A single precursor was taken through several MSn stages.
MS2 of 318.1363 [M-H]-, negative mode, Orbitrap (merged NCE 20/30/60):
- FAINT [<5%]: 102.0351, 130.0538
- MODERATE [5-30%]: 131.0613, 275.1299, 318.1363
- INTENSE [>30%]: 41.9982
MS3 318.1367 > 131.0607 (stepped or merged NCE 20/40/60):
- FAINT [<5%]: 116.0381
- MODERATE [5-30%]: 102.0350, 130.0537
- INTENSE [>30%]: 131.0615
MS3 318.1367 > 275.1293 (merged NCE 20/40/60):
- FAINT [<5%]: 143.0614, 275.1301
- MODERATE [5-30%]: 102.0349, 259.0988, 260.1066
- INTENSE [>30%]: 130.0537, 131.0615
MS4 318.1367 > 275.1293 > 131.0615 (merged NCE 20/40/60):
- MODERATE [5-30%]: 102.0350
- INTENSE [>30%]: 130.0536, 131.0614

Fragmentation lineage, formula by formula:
C18H16N5O- -(C10H9N3O)-> C8H7N2-
C18H16N5O- -(CHNO)-> C17H15N4- -(C9H8N2)-> C8H7N2-
Question: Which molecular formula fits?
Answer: C18H17N5O
Question: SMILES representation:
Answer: Cc1nc2ccccc2n1Cc1nc2ccccc2n1CC(N)=O
